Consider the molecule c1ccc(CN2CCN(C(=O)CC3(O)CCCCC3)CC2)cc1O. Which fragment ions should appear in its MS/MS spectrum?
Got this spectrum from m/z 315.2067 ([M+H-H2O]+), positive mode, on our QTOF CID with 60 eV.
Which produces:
67.054;4 [C5H7+],77.039;41 [C6H5+],79.054;15 [C6H7+],85.076;4 [C4H9N2+],93.071;3 [C7H9+]
95.086;14 [C7H11+],107.050;100 [C7H7O+]
